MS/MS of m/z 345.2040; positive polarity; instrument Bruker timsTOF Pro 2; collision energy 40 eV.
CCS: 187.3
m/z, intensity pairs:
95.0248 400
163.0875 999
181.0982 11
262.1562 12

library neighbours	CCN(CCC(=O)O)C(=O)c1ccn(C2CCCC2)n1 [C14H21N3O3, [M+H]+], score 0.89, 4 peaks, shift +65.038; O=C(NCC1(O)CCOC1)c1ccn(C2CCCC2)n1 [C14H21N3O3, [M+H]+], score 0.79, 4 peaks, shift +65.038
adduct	[M+H]+
formula	C17H24N6O2
precursor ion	C17H25N6O2+
smiles	COC1CC(c2nncn2C)N(C(=O)c2ccn(C3CCCC3)n2)C1
